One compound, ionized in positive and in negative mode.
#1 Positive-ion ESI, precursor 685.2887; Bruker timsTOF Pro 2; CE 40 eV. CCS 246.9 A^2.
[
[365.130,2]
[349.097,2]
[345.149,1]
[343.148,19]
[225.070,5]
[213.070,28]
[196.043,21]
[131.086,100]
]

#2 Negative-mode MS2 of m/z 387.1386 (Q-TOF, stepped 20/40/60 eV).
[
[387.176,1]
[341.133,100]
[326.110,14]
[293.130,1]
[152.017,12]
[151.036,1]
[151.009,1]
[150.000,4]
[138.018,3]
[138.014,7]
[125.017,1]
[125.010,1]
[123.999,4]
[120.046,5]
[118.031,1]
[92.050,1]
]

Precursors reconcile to 342.1407 from 685.2887 as [2M+H]+; 342.1404 from 387.1386 as [M+HCOO]-.
formula: C19H22N2O2S
fragments: from the [2M+H]+ precursor, 196.043 C9H10NO2S+, 131.086 C10H11+
smiles: CS(=O)c1ccc(CNC(=O)NCc2ccc3c(c2)CCC3)cc1
name: 3-[(2,3-dihydro-1H-inden-5-yl)methyl]-1-[(4-methanesulfinylphenyl)methyl]urea
